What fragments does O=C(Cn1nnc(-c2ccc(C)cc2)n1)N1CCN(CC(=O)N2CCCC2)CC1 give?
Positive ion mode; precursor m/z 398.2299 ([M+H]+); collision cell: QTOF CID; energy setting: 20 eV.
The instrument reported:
mz: 123.0924,125.0717,154.0984,181.1341,222.1609,224.1399,235.1561,253.1667,271.1560,342.2285,370.2251,398.2312
norm. int.: 0.05,0.03,0.05,0.02,1.00,0.03,0.08,0.06,0.02,0.02,0.26,0.16
CCS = 202.1
